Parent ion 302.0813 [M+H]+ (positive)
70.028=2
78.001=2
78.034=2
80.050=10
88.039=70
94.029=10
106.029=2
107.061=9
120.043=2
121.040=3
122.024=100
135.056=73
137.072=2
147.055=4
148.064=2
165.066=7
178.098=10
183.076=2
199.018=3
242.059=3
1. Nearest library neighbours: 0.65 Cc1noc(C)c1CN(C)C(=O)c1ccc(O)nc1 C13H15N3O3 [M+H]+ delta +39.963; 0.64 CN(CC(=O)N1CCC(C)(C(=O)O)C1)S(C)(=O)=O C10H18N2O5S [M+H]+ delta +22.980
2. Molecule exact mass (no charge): 301.0732
3. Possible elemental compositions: C9H9F2N7O3 (+1.8 ppm), C11H15N3O5S (+2.6 ppm), C14H14F3NOS (-2.6 ppm), C10H20ClNO5S (-3.5 ppm), C12H16FN3OS2 (+7.1 ppm); 51 CHNOPSFCl formulas within 10 ppm
4. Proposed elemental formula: C11H15N3O5S
5. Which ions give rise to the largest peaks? 165.066 C8H9N2O2+; 135.056 C7H7N2O+; 107.061 C6H7N2+; 88.039 C3H6NO2+; 80.050 C5H6N+
6. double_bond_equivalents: 6
7. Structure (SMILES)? CNS(=O)(=O)c1ccc(C(=O)NCCOC(C)=O)cn1
8. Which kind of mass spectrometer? Bruker timsTOF Pro 2
9. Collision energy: 40 eV
10. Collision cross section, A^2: 169.9
